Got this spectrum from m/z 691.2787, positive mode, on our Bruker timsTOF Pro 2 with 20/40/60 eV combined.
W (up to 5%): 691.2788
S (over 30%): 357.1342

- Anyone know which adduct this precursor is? [2M+Na]+
- Molecular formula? C16H19FN4O3
